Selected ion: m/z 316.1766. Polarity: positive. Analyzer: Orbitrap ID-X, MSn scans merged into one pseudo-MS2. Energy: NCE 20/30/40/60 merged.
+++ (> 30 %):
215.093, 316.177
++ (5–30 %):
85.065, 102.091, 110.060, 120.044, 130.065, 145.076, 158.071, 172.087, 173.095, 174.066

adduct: [M+H]+
formula: C16H21N5O2
groups: urea, pyridine, pyrazole
smiles: C1COCCC1NC(=O)NCc1ccc(-c2ccnn2C)nc1
